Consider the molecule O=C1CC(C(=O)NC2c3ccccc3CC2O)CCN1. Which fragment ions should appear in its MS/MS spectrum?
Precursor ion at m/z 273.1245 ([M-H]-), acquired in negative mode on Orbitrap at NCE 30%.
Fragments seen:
mz,intensity
41.998,44
118.066,68
124.040,14
126.056,56
130.066,11
141.066,57
146.061,13
148.076,28
228.103,15
245.129,43
255.113,100
273.124,37
